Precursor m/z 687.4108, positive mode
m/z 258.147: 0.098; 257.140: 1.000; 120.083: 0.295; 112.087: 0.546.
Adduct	[2M+H]+
Formula	C18H25N5O2
Fragments	257.140 C14H17N4O+, 120.083 C8H10N+, 112.087 C5H10N3+
Smiles	CCn1cc(NC(=O)NCc2ccc(CN3CCOCC3)cc2)cn1
Instrument	Bruker timsTOF Pro 2
Collision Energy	60 eV
Ccs	259.2
